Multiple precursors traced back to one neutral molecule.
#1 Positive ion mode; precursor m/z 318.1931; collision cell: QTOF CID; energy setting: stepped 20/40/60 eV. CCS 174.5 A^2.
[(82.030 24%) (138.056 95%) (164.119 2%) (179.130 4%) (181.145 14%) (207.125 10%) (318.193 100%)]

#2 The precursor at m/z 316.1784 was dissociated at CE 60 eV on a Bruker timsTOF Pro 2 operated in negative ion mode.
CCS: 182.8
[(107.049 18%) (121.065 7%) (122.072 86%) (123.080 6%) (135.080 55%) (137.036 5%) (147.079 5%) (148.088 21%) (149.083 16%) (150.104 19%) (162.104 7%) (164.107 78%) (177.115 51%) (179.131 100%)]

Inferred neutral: 317.1858 from 318.1931 as [M+H]+; 317.1857 from 316.1784 as [M-H]-
- What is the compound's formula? C16H23N5O2
- Main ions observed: from the [M-H]- precursor, 179.131 C9H15N4-, 177.115 C9H13N4-, 150.104 C8H12N3-, 148.088 C8H10N3-, 122.072 C6H8N3-
- Annotation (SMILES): Cc1noc(CC)c1C(=O)N1CCC(c2n[nH]c(CC)n2)CC1
- Structure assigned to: 4-(5-ethyl-1H-1,2,4-triazol-3-yl)-1-(5-ethyl-3-methyl-1,2-oxazole-4-carbonyl)piperidine
